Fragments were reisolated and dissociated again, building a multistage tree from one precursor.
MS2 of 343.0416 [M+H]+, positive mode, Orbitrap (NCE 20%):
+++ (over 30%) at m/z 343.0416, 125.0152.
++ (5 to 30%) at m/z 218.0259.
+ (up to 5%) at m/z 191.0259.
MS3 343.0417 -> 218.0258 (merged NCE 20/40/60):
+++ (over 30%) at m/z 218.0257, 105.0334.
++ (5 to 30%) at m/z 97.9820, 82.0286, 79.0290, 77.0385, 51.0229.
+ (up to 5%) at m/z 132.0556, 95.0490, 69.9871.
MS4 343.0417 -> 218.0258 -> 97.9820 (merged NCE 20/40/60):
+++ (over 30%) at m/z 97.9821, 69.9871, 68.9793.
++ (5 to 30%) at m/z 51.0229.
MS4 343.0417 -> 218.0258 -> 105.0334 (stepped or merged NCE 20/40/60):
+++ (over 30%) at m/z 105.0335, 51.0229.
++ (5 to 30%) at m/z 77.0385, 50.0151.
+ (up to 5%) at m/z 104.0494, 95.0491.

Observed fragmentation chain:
C16H12ClN4OS+ -(C7H6Cl)-> C9H6N4OS+
FORMULA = C16H11ClN4OS
SMILES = Clc1cccc(CSc2nnc3ccc(-c4ccco4)nn23)c1
